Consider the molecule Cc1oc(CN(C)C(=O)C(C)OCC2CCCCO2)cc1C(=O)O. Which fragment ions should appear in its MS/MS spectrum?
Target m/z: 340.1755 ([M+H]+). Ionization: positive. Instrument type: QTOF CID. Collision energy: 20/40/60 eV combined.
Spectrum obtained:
79.0181; 5 / 81.0701; 3 / 93.0339; 4 / 99.0807; 4
104.0710; 2 / 121.0287; 39 / 139.0394; 100 / 143.1073; 4
202.1445; 39
